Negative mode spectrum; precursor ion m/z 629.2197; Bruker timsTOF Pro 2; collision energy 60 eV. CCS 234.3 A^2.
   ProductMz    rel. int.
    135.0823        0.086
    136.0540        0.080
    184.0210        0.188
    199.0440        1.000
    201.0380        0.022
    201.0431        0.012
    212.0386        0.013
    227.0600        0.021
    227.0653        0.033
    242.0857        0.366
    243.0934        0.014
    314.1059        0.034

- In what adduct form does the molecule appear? [2M-H]-
- Elemental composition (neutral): C14H21NO5S
- Which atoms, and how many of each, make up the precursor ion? C28H41N2O10S2-
- What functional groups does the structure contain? carboxylic acid, methoxy, sulfonamide, benzene ring
- Write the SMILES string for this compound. c1(C)cc(S(=O)(=O)N(CC)C(C)C(=O)O)cc(C)c1OC
